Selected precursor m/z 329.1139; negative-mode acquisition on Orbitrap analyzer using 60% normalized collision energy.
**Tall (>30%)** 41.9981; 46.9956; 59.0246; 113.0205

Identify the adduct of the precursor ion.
[M-H]-
Which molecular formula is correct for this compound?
C15H20F2N2O2S
Are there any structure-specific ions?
41.9981 = cyanate
Groups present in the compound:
urea, thioether, benzene ring, aryl fluoride
Suggested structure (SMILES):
CSCC(C)NC(=O)NC1CCOC1c1ccc(F)c(F)c1
